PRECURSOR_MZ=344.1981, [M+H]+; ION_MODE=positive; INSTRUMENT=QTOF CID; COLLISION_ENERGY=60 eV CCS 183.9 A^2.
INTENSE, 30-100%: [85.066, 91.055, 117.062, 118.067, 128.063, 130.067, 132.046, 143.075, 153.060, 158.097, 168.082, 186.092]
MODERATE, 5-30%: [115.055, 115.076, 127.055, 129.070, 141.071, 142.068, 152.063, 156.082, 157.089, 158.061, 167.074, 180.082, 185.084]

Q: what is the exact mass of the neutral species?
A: 343.1896
Q: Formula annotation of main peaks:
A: 186.092 C12H12NO+, 158.097 C11H12N+, 143.075 C10H9N+, 130.067 C9H8N+, 91.055 C7H7+
Q: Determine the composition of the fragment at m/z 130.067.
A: C9H8N+
Q: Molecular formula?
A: C19H25N3O3
Q: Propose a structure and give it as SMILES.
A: COC1(C(=O)Nc2cccc(Cn3nc(C)cc3C)c2)CCOCC1
